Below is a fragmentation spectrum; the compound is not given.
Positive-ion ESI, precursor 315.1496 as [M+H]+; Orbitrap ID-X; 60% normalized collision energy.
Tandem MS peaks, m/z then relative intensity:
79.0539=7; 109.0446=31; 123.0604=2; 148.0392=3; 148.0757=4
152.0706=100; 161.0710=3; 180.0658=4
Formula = C18H19FN2O2
Smiles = c1cccc(F)c1CC(C)NC(=O)c1cc2c(cn1)OCCC2
